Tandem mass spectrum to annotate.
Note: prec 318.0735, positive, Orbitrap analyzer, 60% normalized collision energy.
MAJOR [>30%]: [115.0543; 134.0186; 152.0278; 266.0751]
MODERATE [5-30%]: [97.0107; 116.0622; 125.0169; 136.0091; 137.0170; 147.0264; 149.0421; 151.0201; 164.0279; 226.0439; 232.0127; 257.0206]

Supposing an [M+H]+ ion, M works out to 318.0735 - 1.0073 = 317.0662 Da.
Note: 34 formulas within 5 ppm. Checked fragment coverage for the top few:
C15H15N3OS2 +1.8 ppm, 100%
C10H10F3N7S -2.6 ppm, 96%
C14H17ClFNO2S +3.1 ppm, 86%
Anyone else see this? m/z 257.0206 fits C13H9N2S2+ from C15H15N3OS2 but nothing from C10H10F3N7S.
Best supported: C15H15N3OS2, mass error +1.8 ppm, RDBE 10.
Fragment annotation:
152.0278 C6H6N3S+, loss of C9H10OS
151.0201 C6H5N3S+, loss of C9H11OS
136.0091 C6H4N2S+, loss of C9H12NOS
134.0186 C8H6S+, loss of C7H10N3OS
97.0107 C5H5S+, loss of C10H11N3OS
Substructure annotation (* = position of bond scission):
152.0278 *Nc1nc2cnccc2s1
151.0201 *Nc1nc2cnccc2s1
136.0091 *c1nc2cnccc2s1
134.0186 *C(*)(c1cccs1)C1CC1
The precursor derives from 1-cyclopropyl-2-({[1,3]thiazolo[4,5-c]pyridin-2-yl}amino)-1-(thiophen-2-yl)ethan-1-ol (C15H15N3OS2), SMILES c1cc2sc(NCC(O)(c3cccs3)C3CC3)nc2cn1.
